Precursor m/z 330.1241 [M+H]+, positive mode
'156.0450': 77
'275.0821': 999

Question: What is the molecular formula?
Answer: C20H15N3O2
Question: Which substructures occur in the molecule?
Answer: amide; benzene ring; pyridine; alkyne
Question: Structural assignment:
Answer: C#CCNC(=O)c1ccccc1NC(=O)c1cccc2cccnc12
Question: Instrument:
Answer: Bruker timsTOF Pro 2
Question: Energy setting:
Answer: 20 eV
Question: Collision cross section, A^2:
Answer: 179.1
